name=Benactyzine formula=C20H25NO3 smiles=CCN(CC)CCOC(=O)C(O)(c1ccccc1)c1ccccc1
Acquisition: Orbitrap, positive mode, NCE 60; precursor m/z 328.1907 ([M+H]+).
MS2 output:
44.0492/28;45.0332/10;72.0804/45;73.0280/26;74.0960/6;77.0382/8;86.0960/2;87.0674/2;95.0488/12;100.1117/82;105.0331/100;118.1223/44;152.0618/5;165.0699/4;167.0854/19;183.0803/3
